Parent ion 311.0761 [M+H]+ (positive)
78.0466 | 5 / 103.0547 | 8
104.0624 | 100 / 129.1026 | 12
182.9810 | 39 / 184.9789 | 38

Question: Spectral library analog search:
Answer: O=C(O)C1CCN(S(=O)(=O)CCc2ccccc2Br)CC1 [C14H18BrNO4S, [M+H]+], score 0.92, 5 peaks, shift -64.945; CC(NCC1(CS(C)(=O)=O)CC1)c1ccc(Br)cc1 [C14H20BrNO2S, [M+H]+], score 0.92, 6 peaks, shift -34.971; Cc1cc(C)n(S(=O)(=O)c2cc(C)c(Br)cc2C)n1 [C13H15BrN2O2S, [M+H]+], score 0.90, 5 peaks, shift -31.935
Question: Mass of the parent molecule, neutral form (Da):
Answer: 310.0681
Question: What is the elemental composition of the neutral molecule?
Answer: C14H19BrN2O
Question: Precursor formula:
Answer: C14H20BrN2O+
Question: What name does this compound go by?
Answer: 1-[1-(4-bromophenyl)ethyl]-3-cyclopentylurea
Question: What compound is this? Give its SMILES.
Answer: CC(NC(=O)NC1CCCC1)c1ccc(Br)cc1
Question: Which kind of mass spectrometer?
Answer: Bruker timsTOF Pro 2
Question: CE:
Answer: 40 eV
Question: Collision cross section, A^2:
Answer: 165.9
